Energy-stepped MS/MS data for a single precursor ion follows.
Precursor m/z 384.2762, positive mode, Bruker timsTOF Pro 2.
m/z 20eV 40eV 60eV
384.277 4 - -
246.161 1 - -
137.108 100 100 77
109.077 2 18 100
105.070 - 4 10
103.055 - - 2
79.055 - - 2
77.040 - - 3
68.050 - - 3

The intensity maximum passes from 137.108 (C8H13N2+) at low energy to 109.077 (C6H9N2+) at high energy.
{"adduct": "[M+H]+", "fragments": "137.108 C8H13N2+; 109.077 C6H9N2+; 105.070 C8H9+", "formula": "C22H33N5O", "name": "1-{[3-({[(1-ethyl-3,5-dimethyl-1H-pyrazol-4-yl)methyl]amino}methyl)phenyl]methyl}piperidine-3-carboxamide", "smiles": "CCn1nc(C)c(CNCc2cccc(CN3CCCC(C(N)=O)C3)c2)c1C"}
